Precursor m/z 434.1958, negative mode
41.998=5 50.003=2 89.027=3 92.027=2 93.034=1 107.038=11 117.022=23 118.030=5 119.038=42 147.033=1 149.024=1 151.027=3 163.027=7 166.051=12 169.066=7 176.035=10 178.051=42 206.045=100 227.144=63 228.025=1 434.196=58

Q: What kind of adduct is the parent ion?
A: [M-H]-
Q: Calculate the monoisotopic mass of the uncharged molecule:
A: 435.2046
Q: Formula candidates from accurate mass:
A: C19H32ClF2N5S (-1.0 ppm), C26H29NO5 (-3.4 ppm), C22H33N3O2S2 (+3.8 ppm); 63 CHNOPSFCl formulas within 5 ppm
Q: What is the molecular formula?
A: C26H29NO5
Q: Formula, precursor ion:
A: C26H28NO5-
Q: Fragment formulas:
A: 227.144 C16H19O-, 206.045 C10H8NO4-, 178.051 C9H8NO3-, 176.035 C9H6NO3-, 166.051 C8H8NO3-, 119.038 C7H5NO-, 117.022 C7H3NO-, 107.038 C6H5NO-
Q: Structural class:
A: Benzoic acids and derivatives
Q: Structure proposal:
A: COC(=O)c1ccc(O)c(NC(=O)COc2ccc(C34CC5CC(CC(C5)C3)C4)cc2)c1
Q: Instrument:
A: Orbitrap ID-X, MSn scans merged into one pseudo-MS2
Q: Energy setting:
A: stepped or merged NCE 20/30/40/60
